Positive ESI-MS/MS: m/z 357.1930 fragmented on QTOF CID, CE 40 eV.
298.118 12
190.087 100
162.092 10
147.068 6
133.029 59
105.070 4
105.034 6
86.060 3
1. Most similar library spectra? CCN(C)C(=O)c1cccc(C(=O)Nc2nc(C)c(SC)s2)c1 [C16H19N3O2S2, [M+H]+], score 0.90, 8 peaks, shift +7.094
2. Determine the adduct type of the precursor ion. [M+H]+
3. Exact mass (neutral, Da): 356.1848
4. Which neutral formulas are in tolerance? C12H24N10OS (+0.6 ppm), C19H24N4O3 (+2.5 ppm), C18H29ClN2O3 (-2.7 ppm), C17H23F3N4O (+9.3 ppm); 48 CHNOPSFCl formulas within 10 ppm
5. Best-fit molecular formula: C19H24N4O3
6. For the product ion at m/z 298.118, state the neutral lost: C3H9N
7. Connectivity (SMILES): CCN(C)C(=O)c1cccc(C(=O)N2CCC(c3nc(C)no3)CC2)c1
8. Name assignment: N-ethyl-N-methyl-3-[4-(3-methyl-1,2,4-oxadiazol-5-yl)piperidine-1-carbonyl]benzamide
